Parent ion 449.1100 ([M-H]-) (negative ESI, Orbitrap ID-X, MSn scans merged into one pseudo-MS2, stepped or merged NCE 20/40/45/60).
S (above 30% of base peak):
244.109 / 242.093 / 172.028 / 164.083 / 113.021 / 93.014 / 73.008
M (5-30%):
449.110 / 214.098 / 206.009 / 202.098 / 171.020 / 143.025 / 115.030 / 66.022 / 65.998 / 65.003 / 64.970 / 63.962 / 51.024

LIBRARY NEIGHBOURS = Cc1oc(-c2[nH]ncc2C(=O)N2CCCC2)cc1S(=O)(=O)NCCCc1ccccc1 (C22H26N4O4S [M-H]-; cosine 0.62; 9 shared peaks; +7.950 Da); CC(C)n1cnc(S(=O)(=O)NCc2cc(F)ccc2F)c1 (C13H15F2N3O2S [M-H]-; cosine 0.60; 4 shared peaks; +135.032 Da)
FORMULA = C20H20F2N4O4S
FRAGMENTS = 244.109 C13H14N3O2-, 242.093 C13H12N3O2-, 172.028 C9H4N2O2-, 164.083 C8H10N3O-, 93.014 C6H2F-
GROUPS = amide; sulfonamide; benzene ring; pyrrolidine; furan; pyrazole; aryl fluoride
SMILES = Cc1oc(-c2[nH]ncc2C(=O)N2CCCC2)cc1S(=O)(=O)NCc1cc(F)ccc1F
NAME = N-[(2,5-DIFLUOROPHENYL)METHYL]-2-METHYL-5-[4-(PYRROLIDINE-1-CARBONYL)-1H-PYRAZOL-5-YL]FURAN-3-SULFONAMIDE
